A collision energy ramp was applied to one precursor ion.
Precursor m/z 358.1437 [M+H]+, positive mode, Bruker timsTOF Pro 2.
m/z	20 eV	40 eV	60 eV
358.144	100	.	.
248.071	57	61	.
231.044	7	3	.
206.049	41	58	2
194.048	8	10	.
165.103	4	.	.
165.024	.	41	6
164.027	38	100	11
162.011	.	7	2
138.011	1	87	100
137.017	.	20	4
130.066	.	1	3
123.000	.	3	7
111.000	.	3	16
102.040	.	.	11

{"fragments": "248.071 C11H11ClN5+; 206.049 C10H9ClN3+; 194.048 C9H9ClN3+; 111.000 C6H4Cl+", "formula": "C18H20ClN5O", "smiles": "c1cc(-c2nnn(Cc3noc(C4CCCCC4)n3)c2C)ccc1Cl"}
